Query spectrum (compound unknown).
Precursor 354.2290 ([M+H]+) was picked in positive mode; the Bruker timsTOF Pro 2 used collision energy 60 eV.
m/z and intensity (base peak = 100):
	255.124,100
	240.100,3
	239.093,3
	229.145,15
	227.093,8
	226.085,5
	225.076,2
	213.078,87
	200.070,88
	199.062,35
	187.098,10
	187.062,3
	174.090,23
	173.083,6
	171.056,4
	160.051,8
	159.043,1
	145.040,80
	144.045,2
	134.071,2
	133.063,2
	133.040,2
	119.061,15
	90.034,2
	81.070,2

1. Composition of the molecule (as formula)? C20H27N5O
2. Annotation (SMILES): O=C(Nc1ccc(-c2nnc3n2CCCCC3)cc1)NC1CCCCC1
